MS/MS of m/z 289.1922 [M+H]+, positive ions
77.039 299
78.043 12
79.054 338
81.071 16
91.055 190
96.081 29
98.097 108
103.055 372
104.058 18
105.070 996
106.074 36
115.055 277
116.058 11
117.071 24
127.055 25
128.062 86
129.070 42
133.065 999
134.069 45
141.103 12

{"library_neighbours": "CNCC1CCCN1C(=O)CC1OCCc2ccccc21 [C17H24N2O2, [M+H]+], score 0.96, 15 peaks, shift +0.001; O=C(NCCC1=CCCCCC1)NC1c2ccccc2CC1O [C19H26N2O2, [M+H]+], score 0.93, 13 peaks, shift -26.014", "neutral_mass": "288.1838", "candidate_formulas": "C14H25FN2O3 (0.0 ppm), C17H24N2O2 (+4.0 ppm), C10H21FN8O (+9.3 ppm), C22H24 (-10.0 ppm); 13 CHNOPSFCl formulas within 10 ppm", "formula": "C17H24N2O2", "groups": "amide; primary amine; benzene ring; piperidine", "name": "1-[2-(aminomethyl)piperidin-1-yl]-2-(3,4-dihydro-1H-2-benzopyran-1-yl)ethan-1-one", "smiles": "NCC1CCCCN1C(=O)CC1OCCc2ccccc21", "instrument": "Bruker timsTOF Pro 2", "collision_energy": "60 eV"}
